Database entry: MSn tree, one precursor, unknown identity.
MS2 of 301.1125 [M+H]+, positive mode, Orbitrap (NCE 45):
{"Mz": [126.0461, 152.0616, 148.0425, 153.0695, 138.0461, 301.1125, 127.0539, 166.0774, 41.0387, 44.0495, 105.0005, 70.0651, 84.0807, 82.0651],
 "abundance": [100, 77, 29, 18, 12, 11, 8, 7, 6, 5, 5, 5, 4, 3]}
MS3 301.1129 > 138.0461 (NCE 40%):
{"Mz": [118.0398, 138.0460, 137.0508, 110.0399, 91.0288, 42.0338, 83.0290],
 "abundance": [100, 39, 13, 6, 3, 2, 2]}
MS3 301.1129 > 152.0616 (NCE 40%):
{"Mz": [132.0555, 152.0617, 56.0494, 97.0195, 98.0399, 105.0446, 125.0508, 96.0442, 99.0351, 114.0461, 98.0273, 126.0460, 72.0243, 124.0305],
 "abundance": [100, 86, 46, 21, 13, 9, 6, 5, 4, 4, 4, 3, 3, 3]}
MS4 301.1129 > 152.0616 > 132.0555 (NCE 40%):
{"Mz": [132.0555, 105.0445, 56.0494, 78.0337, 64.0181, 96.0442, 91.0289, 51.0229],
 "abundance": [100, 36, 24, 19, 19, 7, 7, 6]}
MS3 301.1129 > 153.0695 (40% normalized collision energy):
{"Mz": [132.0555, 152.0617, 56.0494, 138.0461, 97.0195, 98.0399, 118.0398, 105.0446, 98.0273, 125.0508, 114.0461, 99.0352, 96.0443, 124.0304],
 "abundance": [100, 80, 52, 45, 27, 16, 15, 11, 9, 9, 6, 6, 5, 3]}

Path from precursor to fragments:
C12H18FN4O2S+ -(C6H13NO2S)-> C6H5FN3+
C12H18FN4O2S+ -(C5H11NO2S)-> C7H7FN3+ -(FH)-> C7H6N3+
Formula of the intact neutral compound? C12H17FN4O2S. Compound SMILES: CN(CC1CN(c2ncncc2F)C1)S(=O)(=O)C1CC1.
